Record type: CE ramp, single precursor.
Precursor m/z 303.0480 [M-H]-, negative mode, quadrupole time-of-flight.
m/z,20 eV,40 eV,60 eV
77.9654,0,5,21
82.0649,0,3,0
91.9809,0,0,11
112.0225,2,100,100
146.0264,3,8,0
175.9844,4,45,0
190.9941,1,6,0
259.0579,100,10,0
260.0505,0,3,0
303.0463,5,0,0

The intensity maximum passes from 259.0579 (C10H15N2O2S2-) at low energy to 112.0225 (C5H6NS-) at high energy.
FRAGMENTS: 259.0579 C10H15N2O2S2-; 175.9844 C5H6NO2S2-; 112.0225 C5H6NS-; 91.9809 CH2NO2S-; 77.9654 NO2S-
FORMULA: C11H16N2O4S2
NAME: rac-(3R,4R)-1-[(2-ethyl-1,3-thiazol-5-yl)sulfonyl]-4-methylpyrrolidine-3-carboxylic acid
SMILES: C(=O)(O)C1CN(S(=O)(=O)c2cnc(CC)s2)CC1C
